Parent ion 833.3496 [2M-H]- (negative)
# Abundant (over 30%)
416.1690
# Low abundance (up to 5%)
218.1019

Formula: C21H22F3N5O
Rdbe: 12
Instrument: Bruker timsTOF Pro 2
Collision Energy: 20/40/60 eV combined
Ccs: 291.1
